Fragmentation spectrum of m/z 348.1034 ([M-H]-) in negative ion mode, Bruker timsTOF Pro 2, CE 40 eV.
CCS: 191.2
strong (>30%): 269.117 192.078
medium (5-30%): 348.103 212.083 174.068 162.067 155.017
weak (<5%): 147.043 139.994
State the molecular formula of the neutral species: C16H19N3O4S
Can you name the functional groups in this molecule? amide, sulfone, benzene ring, pyrazole
What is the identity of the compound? 4-methanesulfonyl-N-[5-(oxan-4-yl)-1H-pyrazol-3-yl]benzamide
Can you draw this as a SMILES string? S(C)(=O)(=O)c1ccc(C(=O)Nc2cc(C3CCOCC3)[nH]n2)cc1
